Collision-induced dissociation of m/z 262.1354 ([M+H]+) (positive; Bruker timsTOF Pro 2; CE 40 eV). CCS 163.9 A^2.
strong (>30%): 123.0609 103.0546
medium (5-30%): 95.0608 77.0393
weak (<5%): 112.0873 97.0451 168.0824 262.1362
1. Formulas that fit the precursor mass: C16H20ClN (-1.2 ppm), C14H16FN3O (+1.5 ppm), C8H18F3N3O3 (-7.3 ppm); 12 CHNOPSFCl formulas within 10 ppm
2. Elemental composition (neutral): C14H16FN3O
3. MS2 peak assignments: 123.0609 C8H8F+; 112.0873 C5H10N3+; 103.0546 C8H7+; 95.0608 C5H7N2+
4. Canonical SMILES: Cc1n[nH]c(C)c1NC(=O)C(C)c1ccccc1F
